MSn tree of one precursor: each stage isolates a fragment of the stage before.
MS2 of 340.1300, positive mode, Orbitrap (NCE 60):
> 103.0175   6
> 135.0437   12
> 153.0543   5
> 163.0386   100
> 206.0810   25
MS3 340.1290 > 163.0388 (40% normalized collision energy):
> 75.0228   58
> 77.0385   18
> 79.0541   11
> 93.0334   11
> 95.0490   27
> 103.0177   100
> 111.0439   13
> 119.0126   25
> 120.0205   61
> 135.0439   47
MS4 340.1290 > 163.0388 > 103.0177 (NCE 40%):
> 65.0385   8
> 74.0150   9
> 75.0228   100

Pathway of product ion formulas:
C18H18N3O4+ -(C9H11N3O)-> C9H7O3+ -(C2H4O2)-> C7H3O+
1. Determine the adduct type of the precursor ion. [M+H]+
2. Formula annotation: C18H17N3O4
3. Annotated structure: COC(=O)c1ccc(C(=O)NCCn2cc(-c3ccco3)cn2)cc1
